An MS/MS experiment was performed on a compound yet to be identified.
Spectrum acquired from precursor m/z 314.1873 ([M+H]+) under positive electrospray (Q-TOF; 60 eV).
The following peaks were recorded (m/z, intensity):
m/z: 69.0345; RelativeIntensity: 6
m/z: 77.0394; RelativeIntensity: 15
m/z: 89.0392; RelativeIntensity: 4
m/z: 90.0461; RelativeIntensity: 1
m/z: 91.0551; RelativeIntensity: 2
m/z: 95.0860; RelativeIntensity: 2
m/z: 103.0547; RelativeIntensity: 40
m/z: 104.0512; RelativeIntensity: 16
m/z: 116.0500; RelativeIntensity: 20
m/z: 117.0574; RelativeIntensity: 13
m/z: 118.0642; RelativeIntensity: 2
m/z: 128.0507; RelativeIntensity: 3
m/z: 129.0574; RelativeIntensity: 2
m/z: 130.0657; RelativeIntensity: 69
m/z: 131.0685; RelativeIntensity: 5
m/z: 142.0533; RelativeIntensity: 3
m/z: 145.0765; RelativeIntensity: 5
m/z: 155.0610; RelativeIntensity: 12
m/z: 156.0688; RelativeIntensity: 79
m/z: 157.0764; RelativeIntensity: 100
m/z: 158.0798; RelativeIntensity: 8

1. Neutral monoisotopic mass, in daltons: 313.1790
2. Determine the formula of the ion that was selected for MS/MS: C18H24N3O2+
3. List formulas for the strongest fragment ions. 157.0764 C10H9N2+, 156.0688 C10H8N2+, 116.0500 C8H6N+, 104.0512 C7H6N+, 103.0547 C8H7+
4. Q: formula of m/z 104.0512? C7H6N+
5. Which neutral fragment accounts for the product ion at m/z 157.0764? C8H15NO2
6. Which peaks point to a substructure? 77.0394 = phenyl
7. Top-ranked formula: C18H23N3O2
8. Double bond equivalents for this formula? 9
9. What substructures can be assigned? amide, benzene ring, imidazole
10. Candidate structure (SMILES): O1CCC(C(=O)NCc2nccn2-c2ccccc2)C1C(C)C
